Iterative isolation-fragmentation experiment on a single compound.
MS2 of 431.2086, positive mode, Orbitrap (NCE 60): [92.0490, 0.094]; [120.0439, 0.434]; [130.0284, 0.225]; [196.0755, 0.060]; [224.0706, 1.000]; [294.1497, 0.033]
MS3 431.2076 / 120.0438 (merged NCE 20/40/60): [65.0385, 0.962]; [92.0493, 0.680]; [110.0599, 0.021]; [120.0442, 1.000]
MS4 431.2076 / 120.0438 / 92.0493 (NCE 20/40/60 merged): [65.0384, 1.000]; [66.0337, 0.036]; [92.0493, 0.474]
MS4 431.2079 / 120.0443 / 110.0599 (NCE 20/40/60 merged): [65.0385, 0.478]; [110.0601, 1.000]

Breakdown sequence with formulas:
C25H27N4O3+, minus C18H21N3O2 gives C7H6NO+, minus CO gives C6H6N+
ADDUCT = [M+H]+
FORMULA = C25H26N4O3
SMILES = CCCCCOc1ccc(C2Nc3ccccc3C(=O)N2NC(=O)c2ccncc2)cc1
